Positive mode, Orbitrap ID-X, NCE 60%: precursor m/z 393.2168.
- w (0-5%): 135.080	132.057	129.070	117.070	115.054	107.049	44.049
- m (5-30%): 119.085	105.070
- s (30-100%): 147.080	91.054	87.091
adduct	[M+H]+
precursor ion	C24H29N2O3+
diagnostic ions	91.054 = benzyl/tropylium
formula	C24H28N2O3
smiles	COc1cccc2c1C(C(=O)N1CCN(C(=O)Cc3ccccc3C)CC1)CC2
